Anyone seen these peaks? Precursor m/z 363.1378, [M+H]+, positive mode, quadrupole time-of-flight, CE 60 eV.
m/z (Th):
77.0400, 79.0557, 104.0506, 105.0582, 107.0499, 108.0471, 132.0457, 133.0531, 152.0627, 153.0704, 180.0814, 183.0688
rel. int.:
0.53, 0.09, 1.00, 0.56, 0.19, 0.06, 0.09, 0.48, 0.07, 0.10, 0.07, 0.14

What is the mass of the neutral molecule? 362.1300. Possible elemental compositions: C17H20FN4O2P (-0.7 ppm), C18H22N2O4S (+1.4 ppm), C17H25F2O2PS (+6.7 ppm); 103 CHNOPSFCl formulas within 10 ppm. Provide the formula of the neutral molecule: C18H22N2O4S. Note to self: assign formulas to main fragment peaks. 133.0531 C8H7NO+, 107.0499 C7H7O+, 105.0582 C7H7N+, 104.0506 C7H6N+, 77.0400 C6H5+. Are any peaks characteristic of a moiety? 77.0400 = phenyl. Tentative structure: CC(C)N(C)S(=O)(=O)c1ccc(NC(=O)COc2ccccc2)cc1.
